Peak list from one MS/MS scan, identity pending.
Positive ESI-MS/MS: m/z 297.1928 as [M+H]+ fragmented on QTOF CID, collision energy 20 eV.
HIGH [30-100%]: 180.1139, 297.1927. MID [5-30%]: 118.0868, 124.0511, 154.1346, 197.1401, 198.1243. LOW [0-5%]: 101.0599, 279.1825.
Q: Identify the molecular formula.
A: C14H24N4O3
Q: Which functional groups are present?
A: alcohol; urea; pyrazole
Q: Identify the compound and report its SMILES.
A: CCC(C)n1nc(NC(=O)NC2(CO)CCOC2)cc1C
